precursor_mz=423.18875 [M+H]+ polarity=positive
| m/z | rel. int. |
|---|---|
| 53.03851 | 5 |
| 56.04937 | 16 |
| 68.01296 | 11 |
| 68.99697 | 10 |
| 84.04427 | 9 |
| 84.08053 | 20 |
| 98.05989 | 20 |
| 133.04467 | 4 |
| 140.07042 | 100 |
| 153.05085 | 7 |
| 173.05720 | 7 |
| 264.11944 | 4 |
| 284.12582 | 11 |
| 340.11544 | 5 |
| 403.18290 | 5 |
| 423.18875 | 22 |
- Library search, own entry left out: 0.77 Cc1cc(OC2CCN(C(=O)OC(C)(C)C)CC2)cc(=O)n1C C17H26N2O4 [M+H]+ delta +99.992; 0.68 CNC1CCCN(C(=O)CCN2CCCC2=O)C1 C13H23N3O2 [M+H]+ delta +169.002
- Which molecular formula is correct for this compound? C22H25F3N2O3
- Which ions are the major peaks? 140.07042 C7H10NO2+; 98.05989 C5H8NO+; 84.08053 C5H10N+; 68.01296 C3H2NO+; 56.04937 C3H6N+
- Substructure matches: amide; benzene ring; pyridine; piperidine; trifluoromethyl
- 2D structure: Cc1cc(OC2CCN(C(=O)CCc3ccc(C(F)(F)F)cc3)CC2)cc(=O)n1C
- Which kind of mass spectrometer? Orbitrap ID-X, MSn scans merged into one pseudo-MS2
- Which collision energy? merged NCE 20/30/40/60
